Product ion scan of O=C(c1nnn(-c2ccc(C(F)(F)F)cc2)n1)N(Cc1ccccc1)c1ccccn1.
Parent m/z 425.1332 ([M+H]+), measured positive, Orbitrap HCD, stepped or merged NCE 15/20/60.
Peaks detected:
strong (>30%): 91.054 145.026 173.032 224.095 225.102
medium (5-30%): 143.030 223.087 369.121 425.133
weak (<5%): 104.062 147.055 163.037
